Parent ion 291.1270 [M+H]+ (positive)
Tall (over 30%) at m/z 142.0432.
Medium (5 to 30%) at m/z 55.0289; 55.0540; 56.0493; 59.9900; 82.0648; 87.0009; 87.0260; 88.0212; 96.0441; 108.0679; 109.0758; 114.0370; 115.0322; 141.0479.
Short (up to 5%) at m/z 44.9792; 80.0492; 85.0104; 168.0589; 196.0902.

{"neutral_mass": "290.1201", "formula": "C14H18N4OS", "smiles": "CCc1nsc(N2CCC(Oc3ccccn3)CC2)n1", "instrument": "Orbitrap ID-X", "collision_energy": "60% (normalized)"}
